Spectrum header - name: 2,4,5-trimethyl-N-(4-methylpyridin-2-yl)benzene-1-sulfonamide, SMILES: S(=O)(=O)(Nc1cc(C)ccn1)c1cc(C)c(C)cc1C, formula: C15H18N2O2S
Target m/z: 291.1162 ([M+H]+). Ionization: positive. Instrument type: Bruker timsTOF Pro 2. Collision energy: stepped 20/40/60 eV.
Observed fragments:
strong (>30%): 119.0862 291.1165
medium (5-30%): 80.0501 81.0575 91.0549 108.0685 117.0706 183.0479 225.1389
weak (<5%): 77.0392 103.0548 104.0623 107.0609 115.0542 171.0225 209.1079 210.1150 223.1233 224.1308
CCS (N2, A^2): 167.8
